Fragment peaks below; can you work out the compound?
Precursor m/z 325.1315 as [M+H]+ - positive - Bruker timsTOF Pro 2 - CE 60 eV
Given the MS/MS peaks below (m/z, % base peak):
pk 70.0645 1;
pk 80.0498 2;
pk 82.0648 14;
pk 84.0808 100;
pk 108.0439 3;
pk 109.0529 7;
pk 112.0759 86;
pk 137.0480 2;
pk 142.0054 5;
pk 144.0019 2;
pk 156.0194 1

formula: C16H21ClN2O3
groups: amide; lactam; benzene ring; aryl chloride
smiles: CC(C)Oc1ccc(NC(=O)C2CCCC(=O)N2C)c(Cl)c1
name: N-[2-chloro-4-(propan-2-yloxy)phenyl]-1-methyl-6-oxopiperidine-2-carboxamide
